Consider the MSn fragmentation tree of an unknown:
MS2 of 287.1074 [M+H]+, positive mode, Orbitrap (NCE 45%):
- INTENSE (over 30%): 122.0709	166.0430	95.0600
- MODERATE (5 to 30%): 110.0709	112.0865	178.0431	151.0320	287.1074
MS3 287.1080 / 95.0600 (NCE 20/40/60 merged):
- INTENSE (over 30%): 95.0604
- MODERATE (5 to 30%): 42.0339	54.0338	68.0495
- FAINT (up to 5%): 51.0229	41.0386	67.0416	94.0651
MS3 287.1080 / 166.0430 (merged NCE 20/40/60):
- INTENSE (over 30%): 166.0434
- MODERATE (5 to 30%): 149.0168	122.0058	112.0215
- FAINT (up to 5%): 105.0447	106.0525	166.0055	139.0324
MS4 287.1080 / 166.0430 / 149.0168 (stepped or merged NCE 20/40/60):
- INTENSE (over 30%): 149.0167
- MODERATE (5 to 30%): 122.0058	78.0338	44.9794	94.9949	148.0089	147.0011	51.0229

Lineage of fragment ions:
C13H15N6S+, minus C8H8N4S gives C5H7N2+
C13H15N6S+, minus C6H7N3 gives C7H8N3S+, minus H3N gives C7H5N2S+
{"formula": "C13H14N6S", "smiles": "Cc1csc2ncnc(N3Cc4c(N)nn(C)c4C3)c12"}
